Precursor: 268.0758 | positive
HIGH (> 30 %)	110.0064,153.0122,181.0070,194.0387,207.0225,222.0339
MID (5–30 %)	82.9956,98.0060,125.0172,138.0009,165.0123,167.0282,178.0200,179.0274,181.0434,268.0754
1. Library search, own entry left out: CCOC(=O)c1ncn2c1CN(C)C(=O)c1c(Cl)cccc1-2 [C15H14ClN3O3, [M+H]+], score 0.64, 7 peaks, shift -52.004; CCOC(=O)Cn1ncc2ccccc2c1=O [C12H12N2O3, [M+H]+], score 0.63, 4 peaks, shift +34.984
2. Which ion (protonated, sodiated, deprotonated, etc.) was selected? [M+H]+
3. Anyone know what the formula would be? C11H13N3O3S
4. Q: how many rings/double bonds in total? 7
5. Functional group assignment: amide, thiophene, pyrimidine
6. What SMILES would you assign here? CCONC(=O)c1sc2ncn(C)c(=O)c2c1C
7. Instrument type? Bruker timsTOF Pro 2
8. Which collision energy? stepped 20/40/60 eV
9. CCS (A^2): 156.6
